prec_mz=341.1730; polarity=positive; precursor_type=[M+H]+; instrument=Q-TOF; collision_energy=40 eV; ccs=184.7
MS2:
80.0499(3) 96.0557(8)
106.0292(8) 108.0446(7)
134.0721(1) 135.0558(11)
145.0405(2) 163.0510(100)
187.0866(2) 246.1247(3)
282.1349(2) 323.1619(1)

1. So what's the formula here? C17H20N6O2
2. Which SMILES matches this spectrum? CNC(=O)c1ccc(C(=O)N2CCC(Nc3cccnn3)CC2)cn1
